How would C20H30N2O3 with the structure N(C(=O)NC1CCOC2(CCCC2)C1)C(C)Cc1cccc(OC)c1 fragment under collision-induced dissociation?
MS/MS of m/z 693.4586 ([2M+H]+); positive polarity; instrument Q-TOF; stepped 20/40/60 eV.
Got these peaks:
<pre>
    347.233 [1.00]
    209.129 [0.48]
    192.102 [0.04]
    166.123 [0.09]
    156.139 [0.28]
    149.096 [0.16]
    139.112 [0.07]
    121.102 [0.06]
    121.065 [0.05]
    95.085 [0.03]
    93.070 [0.03]
    74.060 [0.16]
</pre>
CCS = 269.2
